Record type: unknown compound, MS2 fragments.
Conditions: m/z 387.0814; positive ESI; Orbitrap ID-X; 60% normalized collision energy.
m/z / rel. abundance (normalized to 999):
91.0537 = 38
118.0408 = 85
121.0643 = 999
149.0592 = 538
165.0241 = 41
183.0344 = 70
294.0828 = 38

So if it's [M+H]+, the molecule itself is 387.0814 - 1.0073 = 386.0741 Da.
Elemental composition C19H18N2O3S2 (-4.6 ppm, RDBE 12), picked from 96 formulas within 5 ppm.
Fragment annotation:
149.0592 C9H9O2+, loss of C10H10N2OS2
121.0643 C8H9O+, loss of C11H10N2O2S2
118.0408 C8H6O+, loss of C11H13N2O2S2
91.0537 C7H7+, loss of C12H12N2O3S2; benzyl/tropylium
Candidate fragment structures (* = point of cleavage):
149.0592 *Cc1ccc(C(=O)OC)cc1
121.0643 *Cc1ccc(C(*)=O)cc1
118.0408 *Cc1ccc(C(*)=O)cc1
91.0537 *Cc1ccc(*)cc1
Candidate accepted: COC(=O)c1ccc(CSc2nc3sc4c(c3c(=O)n2C)CCC4)cc1, C19H18N2O3S2.
